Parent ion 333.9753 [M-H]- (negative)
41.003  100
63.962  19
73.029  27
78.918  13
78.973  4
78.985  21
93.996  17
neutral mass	334.9827
formula	C11H14BrNO4S
fragments	78.985 CH3O2S-, 73.029 C3H5O2-, 41.003 C2HO-
smiles	COC(=O)CC(NS(C)(=O)=O)c1ccc(Br)cc1
instrument	Orbitrap ID-X
collision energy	NCE 60
